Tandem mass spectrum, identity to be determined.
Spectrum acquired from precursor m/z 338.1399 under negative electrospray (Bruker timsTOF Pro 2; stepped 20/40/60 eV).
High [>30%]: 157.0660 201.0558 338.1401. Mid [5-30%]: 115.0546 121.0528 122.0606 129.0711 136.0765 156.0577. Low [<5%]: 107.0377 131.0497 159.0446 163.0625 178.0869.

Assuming [M-H]-, subtracting the adduct gives 338.1399 + 1.0073 = 339.1472 Da for the neutral.
Candidate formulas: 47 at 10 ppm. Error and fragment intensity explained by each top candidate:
C20H21NO4 +0.3 ppm, 100%
C13H21N7O2S -1.7 ppm, 100%
C15H22ClN5O2 +2.9 ppm, 100%
C16H17N7O2 +8.3 ppm, 100%
Spectrum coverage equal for C20H21NO4 and C16H17N7O2. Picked C20H21NO4, +0.3 ppm, RDBE 11.
Main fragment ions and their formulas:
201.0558 C12H9O3-, loss of C8H11NO
157.0660 C11H9O-, loss of C9H11NO3
156.0577 C11H8O-, loss of C9H12NO3
136.0765 C8H10NO-, loss of C12H10O3
129.0711 C10H9-, loss of C10H11NO4
The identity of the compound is c1ccc2c(c1)CC(CC(=O)N(C)c1ccccc1OC)(C(=O)O)C2, formula C20H21NO4.
